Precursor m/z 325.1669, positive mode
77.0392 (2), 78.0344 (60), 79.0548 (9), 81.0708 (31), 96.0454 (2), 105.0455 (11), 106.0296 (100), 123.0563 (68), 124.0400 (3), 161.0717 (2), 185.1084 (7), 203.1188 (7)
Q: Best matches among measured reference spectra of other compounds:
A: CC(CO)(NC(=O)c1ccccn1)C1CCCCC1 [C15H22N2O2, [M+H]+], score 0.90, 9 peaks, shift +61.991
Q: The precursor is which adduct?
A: [M+H]+
Q: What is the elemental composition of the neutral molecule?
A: C18H20N4O2
Q: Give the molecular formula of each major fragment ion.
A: 203.1188 C12H15N2O+, 185.1084 C12H13N2+, 123.0563 C6H7N2O+, 106.0296 C6H4NO+, 105.0455 C6H5N2+, 81.0708 C6H9+, 79.0548 C6H7+, 78.0344 C5H4N+
Q: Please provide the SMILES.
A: N(C(=O)c1ccccn1)C1CCC(NC(=O)c2ccccn2)CC1
Q: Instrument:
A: Bruker timsTOF Pro 2
Q: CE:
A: 40 eV
Q: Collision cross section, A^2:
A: 177.2
